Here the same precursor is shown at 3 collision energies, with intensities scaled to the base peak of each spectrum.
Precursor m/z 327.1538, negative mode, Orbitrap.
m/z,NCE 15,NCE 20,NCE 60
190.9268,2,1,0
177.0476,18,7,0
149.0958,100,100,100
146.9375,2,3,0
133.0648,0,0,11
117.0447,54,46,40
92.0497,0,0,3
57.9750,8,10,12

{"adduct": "[M-H]-", "formula": "C19H24N2OS", "smiles": "CC(C)(C)c1ccc(OCCNC(=S)Nc2ccccc2)cc1"}
